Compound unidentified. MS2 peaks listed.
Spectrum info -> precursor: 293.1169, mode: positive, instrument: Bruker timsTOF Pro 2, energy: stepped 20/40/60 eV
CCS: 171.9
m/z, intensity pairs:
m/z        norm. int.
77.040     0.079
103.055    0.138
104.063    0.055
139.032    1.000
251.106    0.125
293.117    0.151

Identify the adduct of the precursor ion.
[M+H]+
Which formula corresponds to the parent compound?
C14H17ClN4O
Which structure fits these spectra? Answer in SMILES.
CC(=O)NCCc1cn(Cc2ccc(Cl)c(C)c2)nn1
